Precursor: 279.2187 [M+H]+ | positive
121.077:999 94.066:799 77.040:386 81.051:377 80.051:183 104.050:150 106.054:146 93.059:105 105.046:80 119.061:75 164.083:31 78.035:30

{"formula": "C15H26N4O", "precursor_ion": "C15H27N4O+", "fragments": "121.077 C7H9N2+, 106.054 C6H6N2+, 104.050 C7H6N+, 94.066 C6H8N+, 80.051 C5H6N+", "smiles": "CC(C)N(CC(C)C)C(=O)NC1CCc2[nH]ncc2C1", "instrument": "Bruker timsTOF Pro 2", "collision_energy": "60 eV", "ccs": "167.4"}
